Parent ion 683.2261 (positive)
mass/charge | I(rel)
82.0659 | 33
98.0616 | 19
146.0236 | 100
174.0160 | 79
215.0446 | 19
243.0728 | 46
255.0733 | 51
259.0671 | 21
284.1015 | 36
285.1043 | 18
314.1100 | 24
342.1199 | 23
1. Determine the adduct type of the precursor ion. [2M+H]+
2. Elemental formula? C14H14F3N5O2
3. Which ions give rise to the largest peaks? 174.0160 C7H3F3NO+, 98.0616 C5H8NO+, 82.0659 C5H8N+
4. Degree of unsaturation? 9
5. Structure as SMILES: O=C(c1ccc(C(F)(F)F)cn1)N1CCC(O)(Cn2ccnn2)C1
6. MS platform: Bruker timsTOF Pro 2
7. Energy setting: 60 eV
8. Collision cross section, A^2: 249.0
